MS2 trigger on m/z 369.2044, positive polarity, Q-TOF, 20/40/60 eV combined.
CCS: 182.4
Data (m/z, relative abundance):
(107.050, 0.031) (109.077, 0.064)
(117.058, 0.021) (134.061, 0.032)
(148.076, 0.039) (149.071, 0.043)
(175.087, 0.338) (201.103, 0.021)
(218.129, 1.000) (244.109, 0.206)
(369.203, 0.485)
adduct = [M+H]+
neutral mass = 368.1961
formula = C19H24N6O2
smiles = Cc1ccc2oc(N3CCN(C(=O)NCCc4cnn(C)c4)CC3)nc2c1
